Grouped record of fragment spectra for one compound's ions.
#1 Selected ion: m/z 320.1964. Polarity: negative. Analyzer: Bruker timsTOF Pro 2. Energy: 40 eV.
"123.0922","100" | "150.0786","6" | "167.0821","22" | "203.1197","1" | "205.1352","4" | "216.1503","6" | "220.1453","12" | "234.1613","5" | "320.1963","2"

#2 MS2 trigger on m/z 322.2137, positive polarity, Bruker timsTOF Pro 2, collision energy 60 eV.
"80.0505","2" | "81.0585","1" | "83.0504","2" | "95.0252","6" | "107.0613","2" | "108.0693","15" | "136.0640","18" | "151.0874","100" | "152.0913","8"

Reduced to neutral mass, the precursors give 321.2037 from 320.1964 as [M-H]-; 321.2064 from 322.2137 as [M+H]+.
Which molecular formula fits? C17H27N3O3. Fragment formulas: from the [M+H]+ precursor, 151.0874 C8H11N2O+, 136.0640 C7H8N2O+, 108.0693 C6H8N2+, 95.0252 C4H3N2O+. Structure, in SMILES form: C(=O)(c1cc(C(C)(C)C)n[nH]1)N1CC(C)(C)OC2(CCOC2)C1. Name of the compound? 9-(3-tert-butyl-1H-pyrazole-5-carbonyl)-7,7-dimethyl-2,6-dioxa-9-azaspiro[4.5]decane.
